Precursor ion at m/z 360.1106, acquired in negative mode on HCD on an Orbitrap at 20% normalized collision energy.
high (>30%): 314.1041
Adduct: [M+HCOO]-
Formula: C18H13N5O
Neutral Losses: CH2O2 (formic acid from the adduct) to 314.1041
Groups: benzene ring; indole; imidazole
Smiles: c1cc(-c2nc(Cn3cnc4ccccc43)no2)c2[nH]ccc2c1
